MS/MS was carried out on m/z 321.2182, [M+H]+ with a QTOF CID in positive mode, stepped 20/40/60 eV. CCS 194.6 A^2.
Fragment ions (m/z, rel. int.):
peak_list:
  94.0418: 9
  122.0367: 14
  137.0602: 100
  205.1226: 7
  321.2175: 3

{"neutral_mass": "320.2100", "precursor_ion": "C18H29N2O3+", "fragments": "205.1226 C13H17O2+, 137.0602 C8H9O2+, 122.0367 C7H6O2+, 94.0418 C6H6O+", "formula": "C18H28N2O3", "rdbe": "6", "groups": "amide; methoxy; primary amine; benzene ring", "smiles": "COc1cc(CNC(=O)CC(C)(C)N)ccc1OC1CCCC1"}
